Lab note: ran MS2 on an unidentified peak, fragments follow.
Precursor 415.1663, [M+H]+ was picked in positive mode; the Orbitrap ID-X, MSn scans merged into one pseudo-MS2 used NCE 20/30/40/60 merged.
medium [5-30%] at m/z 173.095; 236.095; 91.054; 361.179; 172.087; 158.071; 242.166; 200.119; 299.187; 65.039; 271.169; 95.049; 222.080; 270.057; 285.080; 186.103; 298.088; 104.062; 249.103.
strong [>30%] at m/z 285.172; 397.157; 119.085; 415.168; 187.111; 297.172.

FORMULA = C19H28Cl2N4O2
SMILES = Cn1c(CCCCCCC(=O)NO)nc2cc(N(CCCl)CCCl)ccc21
NAME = Tinostamustine
